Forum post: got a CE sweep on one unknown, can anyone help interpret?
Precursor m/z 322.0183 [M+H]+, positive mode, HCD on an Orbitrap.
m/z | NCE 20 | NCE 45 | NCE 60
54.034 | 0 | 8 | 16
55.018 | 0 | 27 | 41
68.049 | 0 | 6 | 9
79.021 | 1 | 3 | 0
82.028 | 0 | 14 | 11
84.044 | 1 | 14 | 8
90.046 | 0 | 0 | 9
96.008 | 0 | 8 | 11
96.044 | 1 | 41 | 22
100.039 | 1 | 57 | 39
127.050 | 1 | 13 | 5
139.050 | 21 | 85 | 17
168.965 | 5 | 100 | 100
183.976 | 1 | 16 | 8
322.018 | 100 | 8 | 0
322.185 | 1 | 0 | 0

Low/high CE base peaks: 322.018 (C13H13BrN3O2+) / 168.965 (C7H6Br+).
- Main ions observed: 183.976 C7H7BrN+; 168.965 C7H6Br+; 139.050 C6H7N2O2+
- Anyone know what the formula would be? C13H12BrN3O2
- State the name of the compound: N-[(3-BROMOPHENYL)METHYL]-2-METHOXYPYRIMIDINE-5-CARBOXAMIDE
- Candidate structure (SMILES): COc1ncc(C(=O)NCc2cccc(Br)c2)cn1
